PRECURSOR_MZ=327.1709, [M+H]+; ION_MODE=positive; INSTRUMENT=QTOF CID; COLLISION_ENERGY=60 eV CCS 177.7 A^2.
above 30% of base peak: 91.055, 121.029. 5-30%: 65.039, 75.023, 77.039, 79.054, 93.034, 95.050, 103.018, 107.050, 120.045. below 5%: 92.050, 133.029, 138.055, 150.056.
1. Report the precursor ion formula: C19H23N2O3+
2. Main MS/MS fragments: 121.029 C7H5O2+, 120.045 C7H6NO+, 107.050 C7H7O+, 103.018 C7H3O+, 93.034 C6H5O+, 91.055 C7H7+, 77.039 C6H5+, 65.039 C5H5+
3. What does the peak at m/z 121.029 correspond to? C7H5O2+
4. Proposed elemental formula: C19H22N2O3
5. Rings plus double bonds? 10
6. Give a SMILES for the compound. CC(CCc1ccccc1)NC(=O)c1ccc(OCC(N)=O)cc1
7. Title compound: 4-(carbamoylmethoxy)-N-(4-phenylbutan-2-yl)benzamide
